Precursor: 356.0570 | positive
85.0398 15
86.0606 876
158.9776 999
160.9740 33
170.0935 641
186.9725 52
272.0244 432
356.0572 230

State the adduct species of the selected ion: [M+H]+
Neutral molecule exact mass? 355.0490
Formula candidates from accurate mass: C15H15Cl2N3O3 (+1.9 ppm), C10H15ClFN5O4S (-5.7 ppm), C7H11F5N5O4P (+8.0 ppm); 128 CHNOPSFCl formulas within 10 ppm
Molecular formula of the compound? C15H15Cl2N3O3
In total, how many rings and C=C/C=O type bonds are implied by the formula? 9
Predicted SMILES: Cc1noc(C2COCCN2C(=O)Cc2c(Cl)cccc2Cl)n1
MS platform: Bruker timsTOF Pro 2
Which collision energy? 20 eV
Collision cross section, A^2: 173.9
